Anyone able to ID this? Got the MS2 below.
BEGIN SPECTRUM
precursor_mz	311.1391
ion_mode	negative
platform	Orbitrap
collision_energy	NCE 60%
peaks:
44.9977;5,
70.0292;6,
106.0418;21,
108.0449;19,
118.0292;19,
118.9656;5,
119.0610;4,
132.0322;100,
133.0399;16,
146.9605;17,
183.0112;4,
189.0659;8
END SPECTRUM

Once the [M-H]- adduct is accounted for, M = 311.1391 + 1.0073 = 312.1464 Da.
The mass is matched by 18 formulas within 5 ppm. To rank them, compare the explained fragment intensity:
C12H21N6O2P +0.1 ppm, 88%
C11H17FN8O2 +1.7 ppm, 88%
C18H20N2O3 -3.3 ppm, 88%
Fragment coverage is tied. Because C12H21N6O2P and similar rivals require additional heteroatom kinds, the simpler C18H20N2O3 is chosen (-3.3 ppm; RDBE 10).
Interpreting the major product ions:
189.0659 C10H9N2O2-, loss of C8H10O
133.0399 C7H5N2O-, loss of C11H14O2
132.0322 C7H4N2O-, loss of C11H15O2
119.0610 C7H7N2-, loss of C11H12O3
118.0292 C7H4NO-, loss of C11H15NO2
106.0418 C7H6O-, loss of C11H13N2O2
70.0292 C3H4NO-, loss of C15H15NO2
Substructure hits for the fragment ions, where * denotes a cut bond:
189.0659 *C(C)(O)CNc1nc2ccccc2o1
133.0399 *Nc1nc2ccccc2o1
132.0322 *Nc1nc2ccccc2o1
118.0292 *c1nc2ccccc2o1
Identified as COc1ccc(CC(C)(O)CNc2nc3ccccc3o2)cc1 (molecular formula C18H20N2O3).
